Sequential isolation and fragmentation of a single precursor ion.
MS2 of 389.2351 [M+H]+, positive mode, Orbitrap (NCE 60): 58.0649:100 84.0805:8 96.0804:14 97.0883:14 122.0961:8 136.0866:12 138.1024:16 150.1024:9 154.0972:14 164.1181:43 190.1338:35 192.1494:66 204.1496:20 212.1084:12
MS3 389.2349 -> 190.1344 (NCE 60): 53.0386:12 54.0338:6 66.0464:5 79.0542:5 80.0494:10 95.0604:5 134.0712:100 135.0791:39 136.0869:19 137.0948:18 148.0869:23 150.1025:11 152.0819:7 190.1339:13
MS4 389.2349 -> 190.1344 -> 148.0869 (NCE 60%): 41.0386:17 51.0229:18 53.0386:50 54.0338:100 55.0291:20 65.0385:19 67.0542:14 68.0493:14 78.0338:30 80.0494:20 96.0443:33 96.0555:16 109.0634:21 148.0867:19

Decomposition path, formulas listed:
C21H30FN4O2+ -(C10H14FNO2)-> C11H16N3+ -(C3H6)-> C8H10N3+
- Determine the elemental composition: C21H29FN4O2
- Structural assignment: OC(COc1ccccc1F)CN1CCCC(c2nnc3n2CCCCC3)C1
